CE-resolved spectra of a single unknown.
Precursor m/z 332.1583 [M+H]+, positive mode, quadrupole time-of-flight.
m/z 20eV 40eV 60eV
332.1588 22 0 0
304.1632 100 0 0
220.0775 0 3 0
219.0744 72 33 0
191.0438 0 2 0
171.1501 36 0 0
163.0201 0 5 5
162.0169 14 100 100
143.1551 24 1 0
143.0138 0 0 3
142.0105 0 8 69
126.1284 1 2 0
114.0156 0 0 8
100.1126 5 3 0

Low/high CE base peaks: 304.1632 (C14H21F3N3O+) / 162.0169 (C6H3F3NO+).
Question: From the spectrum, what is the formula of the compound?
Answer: C15H20F3N3O2
Question: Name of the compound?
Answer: 3-(2-methylpropyl)-4-[5-(trifluoromethyl)-1H-pyrrole-3-carbonyl]-1,4-diazepan-2-one
Question: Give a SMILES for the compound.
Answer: C(C)(C)CC1C(=O)NCCCN1C(=O)c1c[nH]c(C(F)(F)F)c1
